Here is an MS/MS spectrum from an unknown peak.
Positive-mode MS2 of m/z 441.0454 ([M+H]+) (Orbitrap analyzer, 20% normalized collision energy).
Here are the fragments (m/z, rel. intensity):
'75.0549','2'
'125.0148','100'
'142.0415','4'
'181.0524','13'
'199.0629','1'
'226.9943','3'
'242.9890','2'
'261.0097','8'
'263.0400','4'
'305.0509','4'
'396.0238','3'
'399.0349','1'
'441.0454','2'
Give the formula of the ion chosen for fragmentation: C17H18ClN4O4S2+. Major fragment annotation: 261.0097 C9H10ClN2O3S+; 226.9943 C8H7N2O2S2+; 181.0524 C9H10ClN2+; 142.0415 C7H9ClN+; 125.0148 C7H6Cl+. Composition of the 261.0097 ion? C9H10ClN2O3S+. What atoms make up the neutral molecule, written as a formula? C17H17ClN4O4S2. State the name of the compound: N-[(2-CHLOROPHENYL)METHYL]-2-[2-METHYL-5-(5-METHYL-1,2,4-OXADIAZOL-3-YL)THIOPHENE-3-SULFONAMIDO]ACETAMIDE. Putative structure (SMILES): Cc1nc(-c2cc(S(=O)(=O)NCC(=O)NCc3ccccc3Cl)c(C)s2)no1.
